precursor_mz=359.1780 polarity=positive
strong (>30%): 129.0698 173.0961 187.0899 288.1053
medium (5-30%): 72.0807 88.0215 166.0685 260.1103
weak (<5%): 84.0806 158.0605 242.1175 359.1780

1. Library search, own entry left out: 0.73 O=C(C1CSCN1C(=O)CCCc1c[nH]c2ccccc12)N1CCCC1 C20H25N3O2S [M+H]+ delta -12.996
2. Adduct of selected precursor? [M+H]+
3. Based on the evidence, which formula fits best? C20H26N2O2S
4. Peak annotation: 288.1053 C16H18NO2S+, 260.1103 C15H18NOS+, 187.0899 C8H15N2OS+, 173.0961 C12H13O+, 129.0698 C10H9+
5. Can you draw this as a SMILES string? O=C(CC1CCc2ccccc2C1)N1CSCC1C(=O)N1CCCC1
6. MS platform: Orbitrap ID-X
7. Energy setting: NCE 20%
